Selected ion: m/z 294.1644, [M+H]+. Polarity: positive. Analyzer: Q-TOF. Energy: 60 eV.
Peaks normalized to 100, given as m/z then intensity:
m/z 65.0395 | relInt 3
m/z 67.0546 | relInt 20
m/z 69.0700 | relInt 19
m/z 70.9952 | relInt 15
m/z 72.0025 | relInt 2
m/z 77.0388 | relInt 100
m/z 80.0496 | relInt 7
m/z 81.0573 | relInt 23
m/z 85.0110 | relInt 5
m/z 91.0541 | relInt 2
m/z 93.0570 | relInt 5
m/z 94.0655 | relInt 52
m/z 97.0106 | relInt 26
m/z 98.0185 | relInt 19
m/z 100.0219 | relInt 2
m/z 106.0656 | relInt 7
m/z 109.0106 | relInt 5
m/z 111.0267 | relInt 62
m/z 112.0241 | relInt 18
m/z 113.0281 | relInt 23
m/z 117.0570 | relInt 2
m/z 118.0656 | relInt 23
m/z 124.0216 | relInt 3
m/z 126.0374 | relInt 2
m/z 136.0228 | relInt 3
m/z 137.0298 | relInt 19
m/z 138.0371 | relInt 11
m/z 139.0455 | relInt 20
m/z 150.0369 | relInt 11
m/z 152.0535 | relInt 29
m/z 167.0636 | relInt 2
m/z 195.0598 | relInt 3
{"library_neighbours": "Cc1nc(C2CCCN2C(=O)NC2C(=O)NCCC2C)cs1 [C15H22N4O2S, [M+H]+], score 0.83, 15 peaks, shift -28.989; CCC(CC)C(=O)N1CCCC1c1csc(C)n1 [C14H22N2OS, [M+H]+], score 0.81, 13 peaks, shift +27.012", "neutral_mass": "293.1562", "formula": "C15H23N3OS", "fragments": "152.0535 C8H10NS+; 139.0455 C7H9NS+; 113.0281 C5H7NS+; 111.0267 C6H7S+; 97.0106 C5H5S+; 94.0655 C6H8N+; 81.0573 C5H7N+; 67.0546 C5H7+", "groups": "urea; pyrrolidine; thiazole", "smiles": "Cc1nc(C2CCCN2C(=O)N(C)C2CCCC2)cs1", "name": "N-cyclopentyl-N-methyl-2-(2-methyl-1,3-thiazol-4-yl)pyrrolidine-1-carboxamide"}
